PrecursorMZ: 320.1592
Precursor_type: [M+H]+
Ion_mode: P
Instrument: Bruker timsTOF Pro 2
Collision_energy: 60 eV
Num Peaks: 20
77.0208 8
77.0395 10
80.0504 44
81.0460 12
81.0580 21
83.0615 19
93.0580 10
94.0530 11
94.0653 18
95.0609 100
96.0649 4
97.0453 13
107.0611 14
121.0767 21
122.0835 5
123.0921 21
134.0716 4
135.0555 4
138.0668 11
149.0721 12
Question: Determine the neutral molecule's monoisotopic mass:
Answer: 319.1508
Question: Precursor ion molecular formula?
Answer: C14H21F3N3O2+
Question: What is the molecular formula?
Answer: C14H20F3N3O2
Question: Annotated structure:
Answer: CC(C)C(NC(=O)c1cc(C2CC2)n(C)n1)C(O)C(F)(F)F
